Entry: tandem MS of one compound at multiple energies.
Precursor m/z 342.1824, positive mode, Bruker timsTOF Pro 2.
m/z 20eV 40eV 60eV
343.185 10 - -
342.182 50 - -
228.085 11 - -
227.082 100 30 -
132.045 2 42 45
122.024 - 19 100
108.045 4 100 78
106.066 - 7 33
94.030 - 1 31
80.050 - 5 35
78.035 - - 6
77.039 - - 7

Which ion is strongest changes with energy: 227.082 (C13H11N2O2+) at the low end, 122.024 (C6H4NO2+) at the high end.
- Give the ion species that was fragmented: [M+H]+
- Determine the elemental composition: C19H23N3O3
- Proposed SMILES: CC1CN(Cc2ccccc2NC(=O)c2cccnc2O)CC(C)O1
